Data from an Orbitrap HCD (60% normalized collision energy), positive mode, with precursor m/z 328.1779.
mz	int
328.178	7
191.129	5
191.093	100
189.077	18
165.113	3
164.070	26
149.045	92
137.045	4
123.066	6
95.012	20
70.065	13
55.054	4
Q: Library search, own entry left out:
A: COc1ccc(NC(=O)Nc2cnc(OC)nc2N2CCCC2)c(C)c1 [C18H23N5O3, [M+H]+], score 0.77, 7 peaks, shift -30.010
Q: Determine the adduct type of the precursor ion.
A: [M+H]+
Q: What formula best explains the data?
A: C17H21N5O2
Q: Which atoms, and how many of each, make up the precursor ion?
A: C17H22N5O2+
Q: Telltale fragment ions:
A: 70.065 = pyrrolinium (proline/pyrrolidine immonium)
Q: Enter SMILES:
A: N(C(=O)Nc1cnc(N2CCCC2)nc1)c1cc(C)ccc1OC
